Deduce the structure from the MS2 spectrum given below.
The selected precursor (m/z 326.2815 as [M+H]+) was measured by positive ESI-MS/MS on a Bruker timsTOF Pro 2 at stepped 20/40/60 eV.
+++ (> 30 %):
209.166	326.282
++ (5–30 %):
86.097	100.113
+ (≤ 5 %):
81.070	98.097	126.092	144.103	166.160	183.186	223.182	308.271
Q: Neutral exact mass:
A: 325.2729
Q: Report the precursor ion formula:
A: C18H36N3O2+
Q: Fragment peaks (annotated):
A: 308.271 C18H34N3O+; 209.166 C12H21N2O+; 100.113 C6H14N+; 86.097 C5H12N+; 81.070 C6H9+
Q: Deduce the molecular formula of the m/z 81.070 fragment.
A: C6H9+
Q: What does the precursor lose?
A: H2O (water) to 308.271
Q: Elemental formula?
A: C18H35N3O2
Q: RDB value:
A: 3
Q: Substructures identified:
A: alcohol; tertiary amine; urea; piperidine
Q: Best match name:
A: 3-ethyl-3-(2-hydroxy-2-methylpropyl)-1-[4-(piperidin-1-yl)cyclohexyl]urea
Q: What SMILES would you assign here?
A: CCN(CC(C)(C)O)C(=O)NC1CCC(N2CCCCC2)CC1
